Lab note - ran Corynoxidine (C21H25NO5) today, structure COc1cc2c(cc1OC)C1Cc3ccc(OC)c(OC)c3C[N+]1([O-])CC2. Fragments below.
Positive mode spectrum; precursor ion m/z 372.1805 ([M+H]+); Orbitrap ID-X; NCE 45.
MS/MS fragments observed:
354.170	999	C21H24NO4+
164.083	901	C10H12O2+
149.060	786	C9H9O2+
165.091	733	C10H13O2+
190.086	600	C11H12NO2+
208.097	470	C11H14NO3+
150.067	337	C9H10O2+
181.086	284
